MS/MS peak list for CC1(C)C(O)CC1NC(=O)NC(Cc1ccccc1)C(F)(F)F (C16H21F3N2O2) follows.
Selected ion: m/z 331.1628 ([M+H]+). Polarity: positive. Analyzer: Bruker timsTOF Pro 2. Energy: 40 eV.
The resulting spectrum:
77.0393:6 79.0550:34 81.0707:100[C6H9+] 91.0547:3[C7H7+] 98.0973:18[C6H12N+] 109.0455:84 116.1077:4[C6H14NO+] 127.0358:2 133.0453:3[C9H6F+] 153.0515:11[C9H7F2+] 173.0576:86[C9H8F3+] 190.0844:26[C9H11F3N+] 216.0638:4[C10H9F3NO+]
CCS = 170.7
